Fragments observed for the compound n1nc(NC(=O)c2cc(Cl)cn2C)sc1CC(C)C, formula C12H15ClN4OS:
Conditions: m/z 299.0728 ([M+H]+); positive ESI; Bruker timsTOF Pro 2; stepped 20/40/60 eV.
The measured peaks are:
>30%: 142.006 184.054 299.073
5-30%: 78.035 87.000 114.011
<5%: 79.042
